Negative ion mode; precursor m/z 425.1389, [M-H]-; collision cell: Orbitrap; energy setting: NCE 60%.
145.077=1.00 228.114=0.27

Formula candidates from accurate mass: C22H23ClN4O3 (+0.7 ppm), C20H27F5S2 (-3.0 ppm), C15H20ClFN10O2 (+4.3 ppm); 109 CHNOPSFCl formulas within 5 ppm
Deduce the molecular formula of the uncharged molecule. C22H23ClN4O3
Which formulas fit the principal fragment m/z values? 228.114 C13H14N3O-
SMILES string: COc1ccc(NC(=O)Cn2c(Nc3cc(C)cc(C)c3)nc(C)cc2=O)cc1Cl
